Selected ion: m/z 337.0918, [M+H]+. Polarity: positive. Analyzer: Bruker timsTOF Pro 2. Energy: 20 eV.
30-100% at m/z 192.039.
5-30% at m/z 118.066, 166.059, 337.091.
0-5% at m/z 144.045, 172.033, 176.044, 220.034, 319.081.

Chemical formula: C15H11F3N4O2
Translate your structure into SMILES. C#Cc1cccc(NC(=O)C(=O)Nc2ccn(CC(F)(F)F)n2)c1
